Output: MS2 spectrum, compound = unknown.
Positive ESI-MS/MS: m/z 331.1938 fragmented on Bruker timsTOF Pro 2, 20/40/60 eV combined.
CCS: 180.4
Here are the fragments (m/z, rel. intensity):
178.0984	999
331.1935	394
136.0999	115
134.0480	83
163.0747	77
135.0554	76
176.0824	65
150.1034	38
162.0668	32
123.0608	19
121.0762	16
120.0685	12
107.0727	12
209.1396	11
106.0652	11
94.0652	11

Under [M+H]+, neutral M equals 331.1938 - 1.0073 = 330.1865 Da.
Mass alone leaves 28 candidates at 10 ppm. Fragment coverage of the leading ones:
C15H24F2N4O2 -0.6 ppm, 92%
C18H23FN4O +2.8 ppm, 99%
C10H22N10O3 -3.4 ppm, 92%
We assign C18H23FN4O, which fits the MS/MS peaks best (+2.8 ppm; RDBE = 9).
Interpreting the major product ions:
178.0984 C9H12N3O+, loss of C9H12FN
163.0747 C8H9N3O+, loss of C10H15FN
136.0999 C8H12N2+, loss of C10H12FN2O
135.0554 C7H7N2O+, loss of C11H17FN2
134.0480 C7H6N2O+, loss of C11H18FN2
Q: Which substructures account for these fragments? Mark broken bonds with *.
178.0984 *C(=O)NCc1ccnc(N(C)C)c1
136.0999 *Cc1ccnc(N(C)C)c1
135.0554 *C(=O)NCc1ccnc(*)c1
134.0480 *C(=O)NCc1ccnc(*)c1
Identified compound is 3-{[2-(dimethylamino)pyridin-4-yl]methyl}-1-[1-(2-fluorophenyl)ethyl]-1-methylurea; C18H23FN4O; c1ccc(F)c(C(C)N(C)C(=O)NCc2ccnc(N(C)C)c2)c1
